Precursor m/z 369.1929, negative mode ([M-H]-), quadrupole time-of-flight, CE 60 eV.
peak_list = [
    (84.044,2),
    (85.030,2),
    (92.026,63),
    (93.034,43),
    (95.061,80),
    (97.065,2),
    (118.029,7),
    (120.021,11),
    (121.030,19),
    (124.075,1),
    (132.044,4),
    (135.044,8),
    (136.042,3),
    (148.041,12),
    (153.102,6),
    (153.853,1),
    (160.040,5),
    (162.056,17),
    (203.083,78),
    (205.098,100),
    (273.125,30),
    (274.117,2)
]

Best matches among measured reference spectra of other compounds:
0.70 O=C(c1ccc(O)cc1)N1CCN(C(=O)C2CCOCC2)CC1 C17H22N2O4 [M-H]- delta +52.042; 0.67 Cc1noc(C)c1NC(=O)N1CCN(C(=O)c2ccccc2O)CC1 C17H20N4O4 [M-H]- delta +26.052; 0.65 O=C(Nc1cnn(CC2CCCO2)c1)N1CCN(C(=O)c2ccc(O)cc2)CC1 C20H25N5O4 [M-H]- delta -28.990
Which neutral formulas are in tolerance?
C16H31FO8 (-0.3 ppm), C20H26N4O3 (-0.8 ppm), C19H30O7 (+2.8 ppm), C19H31ClN2O3 (-5.8 ppm), C21H24F2N4 (+8.8 ppm); 57 CHNOPSFCl formulas within 10 ppm
MolecularFormula:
C20H26N4O3
Determine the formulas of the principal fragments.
205.098 C11H13N2O2-, 203.083 C11H11N2O2-, 95.061 C5H7N2-
SMILES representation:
Cc1cc(C)n(C(C)CC(=O)N2CCN(C(=O)c3ccc(O)cc3)CC2)n1
